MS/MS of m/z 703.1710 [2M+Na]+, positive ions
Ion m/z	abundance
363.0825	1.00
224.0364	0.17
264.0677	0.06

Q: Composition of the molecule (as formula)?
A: C15H20N2O3S2
Q: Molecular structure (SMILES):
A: COc1ccc(C)cc1S(=O)(=O)NC(C)(C)c1nc(C)cs1
Q: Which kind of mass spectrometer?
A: Bruker timsTOF Pro 2
Q: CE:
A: stepped 20/40/60 eV
Q: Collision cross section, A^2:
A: 249.1
